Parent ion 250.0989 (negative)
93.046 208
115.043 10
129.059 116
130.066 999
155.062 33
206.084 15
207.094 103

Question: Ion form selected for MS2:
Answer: [M-H]-
Question: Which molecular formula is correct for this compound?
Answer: C15H13N3O
Question: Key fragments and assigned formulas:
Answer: 130.066 C9H8N-, 129.059 C9H7N-, 93.046 C5H5N2-
Question: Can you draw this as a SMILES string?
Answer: Cc1ccc2cc(C(=O)Nc3ccncc3)[nH]c2c1
Question: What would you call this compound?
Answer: 6-methyl-N-(pyridin-4-yl)-1H-indole-2-carboxamide
Question: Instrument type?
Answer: Bruker timsTOF Pro 2
Question: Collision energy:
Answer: 40 eV
Question: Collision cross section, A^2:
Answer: 159.5
